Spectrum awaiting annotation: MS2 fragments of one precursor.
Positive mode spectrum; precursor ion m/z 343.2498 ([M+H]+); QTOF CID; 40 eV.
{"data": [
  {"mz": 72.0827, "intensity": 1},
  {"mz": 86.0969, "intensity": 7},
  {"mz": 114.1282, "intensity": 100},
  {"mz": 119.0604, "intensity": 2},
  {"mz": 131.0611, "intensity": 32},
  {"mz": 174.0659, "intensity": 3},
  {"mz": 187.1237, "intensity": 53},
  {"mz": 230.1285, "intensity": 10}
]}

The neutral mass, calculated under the [M+H]+ assumption, is 343.2498 - 1.0073 = 342.2425 Da.
We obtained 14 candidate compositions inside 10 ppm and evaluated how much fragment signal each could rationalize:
C12H32ClFN8 +0.8 ppm, 52%
C20H30N4O +1.6 ppm, 99%
C10H28F2N10O +2.8 ppm, 77%
C15H30F4N4 +5.4 ppm, 58%
C13H27FN10 +6.1 ppm, 59%
Given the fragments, C20H30N4O is the most plausible formula (+1.6 ppm; RDBE 8).
How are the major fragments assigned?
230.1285 C13H16N3O+, loss of C7H15N
114.1282 C7H16N+, loss of C13H15N3O
86.0969 C5H12N+, loss of C15H19N3O
Fragment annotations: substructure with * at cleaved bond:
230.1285 *c1nc(-c2ccc(N3CCCCC3)cc2)no1
114.1282 *C(CC)N(CC)CC
86.0969 *N1CCCCC1
Formula C20H30N4O - structure CCC(c1nc(-c2ccc(N3CCCCC3)cc2)no1)N(CC)CC.
